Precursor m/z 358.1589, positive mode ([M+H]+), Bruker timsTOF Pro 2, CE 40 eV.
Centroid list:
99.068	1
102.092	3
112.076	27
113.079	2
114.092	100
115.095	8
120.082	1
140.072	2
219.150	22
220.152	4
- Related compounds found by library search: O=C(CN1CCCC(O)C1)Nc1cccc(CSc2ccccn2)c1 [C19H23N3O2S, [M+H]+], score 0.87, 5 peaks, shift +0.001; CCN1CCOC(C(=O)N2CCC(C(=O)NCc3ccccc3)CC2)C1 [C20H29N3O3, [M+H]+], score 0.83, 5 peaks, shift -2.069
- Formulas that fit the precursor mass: C27H19N (-0.4 ppm), C19H23N3O2S (+1.5 ppm), C14H24ClN7S (+3.9 ppm), C13H28ClN3O4S (+7.6 ppm), C8H20F5N7O3 (-8.8 ppm); 68 CHNOPSFCl formulas within 10 ppm
- What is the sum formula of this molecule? C19H23N3O2S
- Annotate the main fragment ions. 219.150 C13H19N2O+; 114.092 C6H12NO+; 112.076 C6H10NO+
- Note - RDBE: 10
- Please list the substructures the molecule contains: amide, tertiary amine, thioether, benzene ring, pyridine, morpholine
- Please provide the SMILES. CC1COCCN1CC(=O)Nc1cccc(CSc2ccccn2)c1
